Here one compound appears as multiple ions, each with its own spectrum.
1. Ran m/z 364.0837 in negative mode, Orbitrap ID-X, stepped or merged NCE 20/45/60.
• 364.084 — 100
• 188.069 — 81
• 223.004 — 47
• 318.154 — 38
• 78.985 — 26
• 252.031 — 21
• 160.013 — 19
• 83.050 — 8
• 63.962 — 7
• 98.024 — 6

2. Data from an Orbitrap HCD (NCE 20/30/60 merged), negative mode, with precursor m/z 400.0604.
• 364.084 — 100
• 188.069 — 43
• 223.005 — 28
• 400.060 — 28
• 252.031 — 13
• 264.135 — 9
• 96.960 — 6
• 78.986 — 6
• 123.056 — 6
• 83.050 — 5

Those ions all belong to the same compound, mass 365.0910 from 364.0837 as [M-H]-, 365.0910 from 400.0604 as [M+Cl]-.
Formula: C15H18F3NO4S
Fragments: from the [M-H]- precursor, 252.031 C9H9F3NO2S-; 188.069 C9H9F3N-; 83.050 C5H7O-; 78.985 CH3O2S-; 63.962 O2S-
Smiles: C(F)(F)(F)c1cc(CNC(=O)C2(O)CCCC2)cc(S(C)(=O)=O)c1
